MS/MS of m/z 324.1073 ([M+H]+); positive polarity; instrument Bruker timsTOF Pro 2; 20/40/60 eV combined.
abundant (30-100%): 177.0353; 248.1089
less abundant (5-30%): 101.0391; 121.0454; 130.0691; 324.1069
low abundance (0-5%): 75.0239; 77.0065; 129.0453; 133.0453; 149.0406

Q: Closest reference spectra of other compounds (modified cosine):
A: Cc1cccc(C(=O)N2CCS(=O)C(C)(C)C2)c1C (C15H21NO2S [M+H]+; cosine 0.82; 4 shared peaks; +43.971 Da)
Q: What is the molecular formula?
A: C16H18FNO3S
Q: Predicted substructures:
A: amide, benzene ring, furan, aryl fluoride
Q: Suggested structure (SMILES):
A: Cc1c(C(=O)N2CCS(=O)C(C)(C)C2)oc2ccc(F)cc12
